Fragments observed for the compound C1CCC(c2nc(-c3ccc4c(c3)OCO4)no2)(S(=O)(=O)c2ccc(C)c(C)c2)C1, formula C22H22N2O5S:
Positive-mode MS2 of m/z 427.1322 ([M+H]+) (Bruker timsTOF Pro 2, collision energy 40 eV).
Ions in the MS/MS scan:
strong (>30%): 133.0653 153.0374 [C8H9OS+]
medium (5-30%): 105.0704 [C8H9+] 107.0860 [C8H11+] 171.0482 [C8H11O2S+]
weak (<5%): 91.0545 [C7H7+] 95.0495 [C6H7O+] 119.0862 125.0425 [C7H9S+] 162.0431 [C8H6N2O2+] 173.1334 257.0930 [C14H13N2O3+]
Ion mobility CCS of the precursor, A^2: 201.2
